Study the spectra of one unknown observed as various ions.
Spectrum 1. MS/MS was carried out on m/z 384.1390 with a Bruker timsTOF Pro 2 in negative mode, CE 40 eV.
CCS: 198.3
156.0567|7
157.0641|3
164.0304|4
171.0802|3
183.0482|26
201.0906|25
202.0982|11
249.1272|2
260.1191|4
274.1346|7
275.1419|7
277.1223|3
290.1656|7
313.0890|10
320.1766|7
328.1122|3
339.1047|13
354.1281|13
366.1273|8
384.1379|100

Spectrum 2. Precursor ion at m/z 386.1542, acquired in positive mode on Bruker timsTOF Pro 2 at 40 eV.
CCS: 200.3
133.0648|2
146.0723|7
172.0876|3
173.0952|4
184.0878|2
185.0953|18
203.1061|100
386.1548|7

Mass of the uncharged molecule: 385.1463 from 384.1390 as [M-H]-; 385.1469 from 386.1542 as [M+H]+.
FORMULA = C20H23N3O3S
FRAGMENTS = from the [M+H]+ precursor, 172.0876 C10H10N3+, 146.0723 C8H8N3+
SMILES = CC(C)c1ccccc1S(=O)(=O)Nc1ccc2[nH]c(C3CCCO3)nc2c1
